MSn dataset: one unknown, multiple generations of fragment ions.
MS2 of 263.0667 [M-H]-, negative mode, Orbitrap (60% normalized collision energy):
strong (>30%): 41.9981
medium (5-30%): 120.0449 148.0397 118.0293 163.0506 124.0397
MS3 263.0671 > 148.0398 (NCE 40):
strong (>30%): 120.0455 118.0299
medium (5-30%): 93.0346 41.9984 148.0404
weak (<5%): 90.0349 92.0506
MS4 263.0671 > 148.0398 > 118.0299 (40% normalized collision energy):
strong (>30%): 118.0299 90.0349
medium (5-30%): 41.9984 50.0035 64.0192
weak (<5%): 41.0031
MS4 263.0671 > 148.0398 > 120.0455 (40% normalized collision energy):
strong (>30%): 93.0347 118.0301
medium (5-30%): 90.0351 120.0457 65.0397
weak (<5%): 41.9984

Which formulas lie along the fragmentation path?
C12H11N2O5- -(C4H5NO3)-> C8H6NO2- -(CH2O)-> C7H4NO-
C12H11N2O5- -(C4H5NO3)-> C8H6NO2- -(CO)-> C7H6NO-
Deduce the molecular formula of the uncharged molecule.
C12H12N2O5
Connectivity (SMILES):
O=C(O)CCNC(=O)c1ccc2c(c1)OCC(=O)N2
